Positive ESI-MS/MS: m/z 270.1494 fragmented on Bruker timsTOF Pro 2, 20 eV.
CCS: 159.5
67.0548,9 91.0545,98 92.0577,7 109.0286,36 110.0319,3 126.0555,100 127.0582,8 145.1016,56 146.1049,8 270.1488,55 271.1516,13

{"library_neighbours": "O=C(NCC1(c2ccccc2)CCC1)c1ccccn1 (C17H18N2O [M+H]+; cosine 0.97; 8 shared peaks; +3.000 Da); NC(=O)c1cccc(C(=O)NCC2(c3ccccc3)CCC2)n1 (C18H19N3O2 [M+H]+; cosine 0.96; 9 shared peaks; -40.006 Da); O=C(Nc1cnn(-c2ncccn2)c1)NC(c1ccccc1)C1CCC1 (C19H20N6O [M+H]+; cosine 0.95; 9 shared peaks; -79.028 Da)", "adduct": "[M+H]+", "candidate_formulas": "C17H19NO2 (+2.0 ppm), C11H21F2NO4 (-6.5 ppm), C10H24FN3S2 (+9.5 ppm); 16 CHNOPSFCl formulas within 10 ppm", "formula": "C17H19NO2", "fragments": "145.1016 C11H13+; 126.0555 C6H8NO2+; 109.0286 C6H5O2+; 91.0545 C7H7+; 67.0548 C5H7+", "smiles": "C(NC(=O)c1occc1C)C1(c2ccccc2)CCC1"}
